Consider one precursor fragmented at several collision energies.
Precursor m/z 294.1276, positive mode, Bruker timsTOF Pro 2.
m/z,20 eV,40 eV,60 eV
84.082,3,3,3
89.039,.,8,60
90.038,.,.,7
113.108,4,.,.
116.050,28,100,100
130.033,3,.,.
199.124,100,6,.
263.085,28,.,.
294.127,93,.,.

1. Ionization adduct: [M+H]+
2. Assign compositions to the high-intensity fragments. 263.085 C13H15N2O2S+; 116.050 C8H6N+; 89.039 C7H5+
3. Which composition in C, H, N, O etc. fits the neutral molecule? C14H19N3O2S
4. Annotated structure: CNC1CCCN(S(=O)(=O)Cc2cccc(C#N)c2)C1
